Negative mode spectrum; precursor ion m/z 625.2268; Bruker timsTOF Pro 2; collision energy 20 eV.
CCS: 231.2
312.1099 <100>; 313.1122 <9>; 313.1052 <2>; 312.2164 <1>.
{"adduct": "[2M-H]-", "formula": "C15H15N5O3"}
